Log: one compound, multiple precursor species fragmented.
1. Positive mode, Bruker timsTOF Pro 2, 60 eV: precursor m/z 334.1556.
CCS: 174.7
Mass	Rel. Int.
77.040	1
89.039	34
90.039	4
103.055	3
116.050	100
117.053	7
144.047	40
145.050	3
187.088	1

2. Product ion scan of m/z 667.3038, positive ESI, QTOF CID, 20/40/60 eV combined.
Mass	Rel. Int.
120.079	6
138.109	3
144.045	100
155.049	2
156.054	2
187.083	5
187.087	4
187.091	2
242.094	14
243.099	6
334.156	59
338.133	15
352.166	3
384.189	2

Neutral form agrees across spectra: 333.1483 from 334.1556 as [M+H]+; 333.1483 from 667.3038 as [2M+H]+.
Which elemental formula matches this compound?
C20H19N3O2
Determine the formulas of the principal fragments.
from the [M+H]+ precursor, 144.047 C9H6NO+; 116.050 C8H6N+; 89.039 C7H5+
Compound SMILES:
Cc1ccccc1C1C(=O)NCCN1C(=O)c1cccc(CC#N)c1
